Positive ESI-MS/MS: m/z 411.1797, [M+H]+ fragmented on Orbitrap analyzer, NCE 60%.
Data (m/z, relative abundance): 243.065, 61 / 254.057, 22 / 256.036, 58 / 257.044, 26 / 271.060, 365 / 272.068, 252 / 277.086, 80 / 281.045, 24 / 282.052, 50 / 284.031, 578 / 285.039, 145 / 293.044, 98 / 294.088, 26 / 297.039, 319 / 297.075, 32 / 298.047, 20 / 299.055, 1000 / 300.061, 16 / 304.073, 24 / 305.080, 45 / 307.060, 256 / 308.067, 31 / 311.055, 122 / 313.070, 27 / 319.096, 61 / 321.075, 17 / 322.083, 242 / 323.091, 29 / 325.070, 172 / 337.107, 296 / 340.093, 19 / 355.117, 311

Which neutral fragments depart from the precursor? C4H8 (butene) to 355.117. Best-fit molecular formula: C24H26O6. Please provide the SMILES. COc1c(O)cc2oc3cc(O)c4c(c3c(=O)c2c1CC=C(C)C)OC(C)(C)CC4. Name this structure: 1-Isomangostin. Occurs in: Garcinia mangostana.
